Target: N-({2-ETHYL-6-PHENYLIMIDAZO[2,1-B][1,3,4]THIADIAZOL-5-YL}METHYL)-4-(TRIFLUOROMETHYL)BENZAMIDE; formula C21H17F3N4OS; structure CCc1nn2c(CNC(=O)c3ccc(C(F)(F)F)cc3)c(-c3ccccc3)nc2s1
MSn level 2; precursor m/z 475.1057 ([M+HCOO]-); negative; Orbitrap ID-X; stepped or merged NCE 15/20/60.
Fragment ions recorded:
# abundant (>30%)
57.975 429.098 [C21H16F3N4OS-]
# less abundant (5-30%)
41.998 [CNO-] 44.998 133.011 145.026 148.021 175.032 226.034 374.056
# low abundance (<5%)
174.024 252.037
